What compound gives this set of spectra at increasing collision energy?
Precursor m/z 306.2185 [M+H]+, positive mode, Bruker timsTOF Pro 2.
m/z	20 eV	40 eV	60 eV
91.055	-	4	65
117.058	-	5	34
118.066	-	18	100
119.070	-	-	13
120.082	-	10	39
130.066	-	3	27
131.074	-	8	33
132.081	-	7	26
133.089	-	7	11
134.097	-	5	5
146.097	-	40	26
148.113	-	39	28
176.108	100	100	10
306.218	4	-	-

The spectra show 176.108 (C11H14NO+) as the strongest signal at low energy, with 118.066 (C8H8N+) taking its place at high energy.
Fragments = 176.108 C11H14NO+, 148.113 C10H14N+, 146.097 C10H12N+, 133.089 C9H11N+, 132.081 C9H10N+, 131.074 C9H9N+, 130.066 C9H8N+, 120.082 C8H10N+
Formula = C17H27N3O2
Smiles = CN1CCOC(CNCc2ccccc2N2CCOCC2)C1
